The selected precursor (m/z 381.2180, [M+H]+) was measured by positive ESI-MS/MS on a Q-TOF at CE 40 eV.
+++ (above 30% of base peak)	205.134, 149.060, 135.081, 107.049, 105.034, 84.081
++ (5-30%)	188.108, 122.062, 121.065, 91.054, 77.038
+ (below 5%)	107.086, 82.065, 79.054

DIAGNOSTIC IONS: 105.034 = benzoyl; 91.054 = benzyl/tropylium; 84.081 = tetrahydropyridinium (piperidine type); 77.038 = phenyl
FORMULA: C23H28N2O3
SMILES: CCOc1ccccc1CCC(=O)N1CCC(NC(=O)c2ccccc2)CC1
